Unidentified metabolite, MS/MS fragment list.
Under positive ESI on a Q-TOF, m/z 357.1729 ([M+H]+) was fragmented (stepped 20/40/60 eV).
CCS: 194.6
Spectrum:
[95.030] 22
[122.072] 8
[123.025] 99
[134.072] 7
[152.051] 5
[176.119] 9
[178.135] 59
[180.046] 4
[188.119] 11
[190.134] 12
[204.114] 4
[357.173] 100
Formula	C19H21FN4O2
Smiles	O=C(CNC(=O)c1ccc(F)cc1)Nc1ccc(N2CCCCC2)nc1
